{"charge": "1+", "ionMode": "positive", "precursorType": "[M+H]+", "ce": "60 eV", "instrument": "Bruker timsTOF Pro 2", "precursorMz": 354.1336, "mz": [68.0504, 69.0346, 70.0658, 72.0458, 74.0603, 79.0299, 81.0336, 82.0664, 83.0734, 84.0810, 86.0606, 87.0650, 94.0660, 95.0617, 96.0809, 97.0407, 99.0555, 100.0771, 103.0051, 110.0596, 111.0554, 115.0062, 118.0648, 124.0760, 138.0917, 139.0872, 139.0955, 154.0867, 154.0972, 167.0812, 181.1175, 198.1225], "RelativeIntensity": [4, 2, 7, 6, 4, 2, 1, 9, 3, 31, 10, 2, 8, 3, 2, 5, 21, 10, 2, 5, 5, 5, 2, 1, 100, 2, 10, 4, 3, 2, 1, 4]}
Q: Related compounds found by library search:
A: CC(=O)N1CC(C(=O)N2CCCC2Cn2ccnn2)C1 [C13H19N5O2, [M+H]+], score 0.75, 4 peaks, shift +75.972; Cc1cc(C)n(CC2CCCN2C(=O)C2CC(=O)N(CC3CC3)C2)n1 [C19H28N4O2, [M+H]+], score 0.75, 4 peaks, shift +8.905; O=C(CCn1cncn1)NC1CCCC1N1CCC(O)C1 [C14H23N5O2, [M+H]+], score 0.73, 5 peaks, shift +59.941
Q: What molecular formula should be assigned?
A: C15H20ClN5O3
Q: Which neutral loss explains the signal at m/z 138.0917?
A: C7H9ClN4O2
Q: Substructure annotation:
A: amide, pyrazole, aryl chloride
Q: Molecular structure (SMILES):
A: CN(C(=O)CCn1cc(Cl)cn1)C1COCC1Oc1cnn(C)c1
Q: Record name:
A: 3-(4-chloro-1H-pyrazol-1-yl)-N-methyl-N-[(3S,4S)-4-[(1-methyl-1H-pyrazol-4-yl)oxy]oxolan-3-yl]propanamide
